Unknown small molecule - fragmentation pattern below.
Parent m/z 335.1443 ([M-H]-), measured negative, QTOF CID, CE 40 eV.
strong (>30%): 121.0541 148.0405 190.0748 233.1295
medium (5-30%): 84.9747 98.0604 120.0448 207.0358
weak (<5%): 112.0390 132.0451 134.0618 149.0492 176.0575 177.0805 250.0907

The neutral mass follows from [M-H]- as 335.1443 + 1.0073 = 336.1516 Da.
For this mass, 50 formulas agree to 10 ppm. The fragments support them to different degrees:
C17H24N2O3S +2.4 ppm, 100%
C12H25ClN6OS +5.0 ppm, 99%
C11H25N6O2PS +5.5 ppm, 99%
Most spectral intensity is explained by C17H24N2O3S; it sits at +2.4 ppm with RDBE 7.
Candidate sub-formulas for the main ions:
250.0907 C13H16NO2S-, loss of C4H7NO
233.1295 C13H17N2O2-, loss of C4H6OS
207.0358 C10H9NO2S-, loss of C7H14NO
177.0805 C10H11NO2-, loss of C7H12NOS
148.0405 C8H6NO2-, loss of C9H17NOS
121.0541 C7H7NO-, loss of C10H16NO2S
120.0448 C7H6NO-, loss of C10H17NO2S
98.0604 C5H8NO-, loss of C12H15NO2S
84.9747 C3HOS-, loss of C14H22N2O2
Verdict: N-[2-methyl-4-(propan-2-yloxy)phenyl]-3-propanoyl-1,3-thiazolidine-4-carboxamide, formula C17H24N2O3S, SMILES CCC(=O)N1CSCC1C(=O)Nc1ccc(OC(C)C)cc1C.
